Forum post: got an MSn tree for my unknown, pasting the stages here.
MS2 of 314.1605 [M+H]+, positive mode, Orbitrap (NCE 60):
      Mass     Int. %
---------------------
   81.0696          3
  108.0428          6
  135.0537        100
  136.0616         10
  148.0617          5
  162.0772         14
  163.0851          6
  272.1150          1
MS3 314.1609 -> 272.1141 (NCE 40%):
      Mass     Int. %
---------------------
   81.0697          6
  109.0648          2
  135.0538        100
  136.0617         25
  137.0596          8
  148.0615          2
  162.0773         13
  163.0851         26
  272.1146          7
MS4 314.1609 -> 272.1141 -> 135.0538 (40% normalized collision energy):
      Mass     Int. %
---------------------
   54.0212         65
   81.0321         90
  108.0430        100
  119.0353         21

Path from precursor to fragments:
C16H20N5O2+ -(C3H6)-> C13H14N5O2+ -(C8H9O2)-> C5H5N5+
- what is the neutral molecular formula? C16H19N5O2
- Assigned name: 9-{2-[4-(propan-2-yloxy)phenoxy]ethyl}-9H-purin-6-amine
- 2D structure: CC(C)Oc1ccc(OCCn2cnc3c(N)ncnc32)cc1
